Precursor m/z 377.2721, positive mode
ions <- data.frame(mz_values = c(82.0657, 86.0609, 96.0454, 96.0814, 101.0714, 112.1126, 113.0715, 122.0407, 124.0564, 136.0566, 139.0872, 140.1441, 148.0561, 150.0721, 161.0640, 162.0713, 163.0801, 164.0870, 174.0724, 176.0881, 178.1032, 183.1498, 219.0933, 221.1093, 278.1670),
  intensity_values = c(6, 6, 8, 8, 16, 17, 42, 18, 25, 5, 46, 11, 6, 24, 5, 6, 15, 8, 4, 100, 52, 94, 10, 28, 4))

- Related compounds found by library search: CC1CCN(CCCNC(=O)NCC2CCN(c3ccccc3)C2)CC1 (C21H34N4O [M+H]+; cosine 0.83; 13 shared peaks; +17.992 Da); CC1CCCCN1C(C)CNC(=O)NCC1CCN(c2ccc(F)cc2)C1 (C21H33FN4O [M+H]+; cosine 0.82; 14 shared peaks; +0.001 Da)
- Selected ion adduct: [M+H]+
- MONOISOTOPIC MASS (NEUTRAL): 376.2638
- Based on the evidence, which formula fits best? C21H33FN4O
- SMILES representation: CC1CCCCN1CCCNC(=O)NCC1CCN(c2ccc(F)cc2)C1
- MS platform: Bruker timsTOF Pro 2
- Which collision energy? 60 eV
- CCS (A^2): 187.1
